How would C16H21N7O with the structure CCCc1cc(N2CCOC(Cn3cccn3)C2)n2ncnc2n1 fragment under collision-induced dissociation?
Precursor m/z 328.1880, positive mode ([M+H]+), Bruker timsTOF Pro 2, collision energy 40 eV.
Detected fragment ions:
strong (>30%): 107.061 222.135
medium (5-30%): 80.050 125.072 137.083 138.091 177.112 178.110 204.125
weak (<5%): 81.045 175.086 328.188
CCS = 175.2
